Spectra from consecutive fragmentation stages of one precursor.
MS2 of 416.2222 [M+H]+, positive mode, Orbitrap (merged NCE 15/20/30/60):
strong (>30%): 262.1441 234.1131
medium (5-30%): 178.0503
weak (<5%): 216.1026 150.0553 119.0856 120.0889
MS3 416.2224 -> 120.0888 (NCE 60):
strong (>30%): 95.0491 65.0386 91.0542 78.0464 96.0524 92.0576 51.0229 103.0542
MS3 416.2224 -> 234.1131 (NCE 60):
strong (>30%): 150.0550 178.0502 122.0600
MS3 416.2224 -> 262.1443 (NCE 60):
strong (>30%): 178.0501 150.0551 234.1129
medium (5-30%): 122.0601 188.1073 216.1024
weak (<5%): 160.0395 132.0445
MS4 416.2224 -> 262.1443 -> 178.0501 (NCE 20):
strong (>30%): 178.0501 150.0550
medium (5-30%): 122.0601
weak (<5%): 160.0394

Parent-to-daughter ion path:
C27H30NO3+ -(C14H14)-> C13H16NO3+
C27H30NO3+ -(C12H10)-> C15H20NO3+ -(C6H12)-> C9H8NO3+
formula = C27H29NO3
smiles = CCOC(=O)C1=C(C)NC2=C(C(=O)CC(C)(C)C2)C1c1ccc(-c2ccccc2)cc1
name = ITD-1
